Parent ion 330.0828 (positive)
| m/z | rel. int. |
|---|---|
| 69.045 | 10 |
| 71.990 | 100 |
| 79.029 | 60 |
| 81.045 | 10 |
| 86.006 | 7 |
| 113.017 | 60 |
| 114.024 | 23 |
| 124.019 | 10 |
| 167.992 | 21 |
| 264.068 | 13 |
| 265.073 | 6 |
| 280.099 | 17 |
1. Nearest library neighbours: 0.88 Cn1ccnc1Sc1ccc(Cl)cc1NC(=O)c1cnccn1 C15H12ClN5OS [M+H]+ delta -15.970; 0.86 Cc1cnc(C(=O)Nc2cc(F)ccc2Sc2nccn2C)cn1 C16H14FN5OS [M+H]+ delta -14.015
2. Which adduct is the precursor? [M+H]+
3. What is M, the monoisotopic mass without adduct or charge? 329.0747
4. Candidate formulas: C17H16ClN3S (+0.5 ppm), C15H12FN5OS (+2.6 ppm), C9H15Cl2F2N7 (+6.4 ppm); 70 CHNOPSFCl formulas within 10 ppm
5. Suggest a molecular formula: C15H12FN5OS
6. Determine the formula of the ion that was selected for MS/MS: C15H13FN5OS+
7. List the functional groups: amide, benzene ring, imidazole, aryl fluoride
8. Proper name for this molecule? N-{5-fluoro-2-[(1-methyl-1H-imidazol-2-yl)sulfanyl]phenyl}pyrazine-2-carboxamide
9. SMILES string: Cn1ccnc1Sc1ccc(F)cc1NC(=O)c1cnccn1
10. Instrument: Bruker timsTOF Pro 2
11. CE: 60 eV
12. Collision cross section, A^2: 172.6
